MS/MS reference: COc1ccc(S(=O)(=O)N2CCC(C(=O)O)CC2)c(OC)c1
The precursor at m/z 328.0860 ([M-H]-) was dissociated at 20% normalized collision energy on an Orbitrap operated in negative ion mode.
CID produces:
328.0859, 1.000 "C14H18NO6S-"
296.0597, 0.022 "C13H14NO5S-"
284.0959, 0.288 "C13H18NO4S-"
201.0227, 0.080 "C8H9O4S-"
